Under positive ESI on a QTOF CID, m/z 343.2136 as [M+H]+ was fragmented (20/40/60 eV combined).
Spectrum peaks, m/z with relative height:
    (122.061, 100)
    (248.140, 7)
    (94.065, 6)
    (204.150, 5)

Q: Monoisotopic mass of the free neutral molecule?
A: 342.2056
Q: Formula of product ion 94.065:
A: C6H8N+
Q: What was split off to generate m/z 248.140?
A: C6H9N
Q: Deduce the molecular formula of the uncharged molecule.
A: C19H26N4O2
Q: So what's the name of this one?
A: N-cyclopropyl-N-{2-[(1,5-dimethyl-1H-pyrrol-2-yl)formamido]ethyl}-1,5-dimethyl-1H-pyrrole-2-carboxamide
Q: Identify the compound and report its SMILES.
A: Cc1ccc(C(=O)NCCN(C(=O)c2ccc(C)n2C)C2CC2)n1C
